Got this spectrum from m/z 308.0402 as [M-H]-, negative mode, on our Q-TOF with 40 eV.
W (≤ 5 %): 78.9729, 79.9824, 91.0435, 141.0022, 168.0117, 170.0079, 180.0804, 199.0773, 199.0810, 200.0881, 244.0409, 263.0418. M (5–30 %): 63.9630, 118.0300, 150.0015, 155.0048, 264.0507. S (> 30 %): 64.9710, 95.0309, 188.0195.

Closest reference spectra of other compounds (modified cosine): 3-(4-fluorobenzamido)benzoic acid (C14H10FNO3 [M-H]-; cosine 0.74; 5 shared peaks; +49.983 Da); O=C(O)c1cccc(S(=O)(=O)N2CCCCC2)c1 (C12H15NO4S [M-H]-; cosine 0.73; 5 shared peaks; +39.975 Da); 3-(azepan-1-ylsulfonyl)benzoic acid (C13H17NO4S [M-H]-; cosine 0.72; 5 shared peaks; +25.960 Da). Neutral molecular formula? C14H12FNO4S. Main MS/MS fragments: 264.0507 C13H11FNO2S-; 188.0195 C7H7FNO2S-; 170.0079 C7H5FNOS-; 155.0048 C6H5NO2S-; 150.0015 C7H4NOS-; 95.0309 C6H4F-; 64.9710 HO2S-; 63.9630 O2S-. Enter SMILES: N(Cc1ccccc1F)S(=O)(=O)c1cccc(C(=O)O)c1. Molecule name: 3-{[(2-fluorophenyl)methyl]sulfamoyl}benzoic acid.
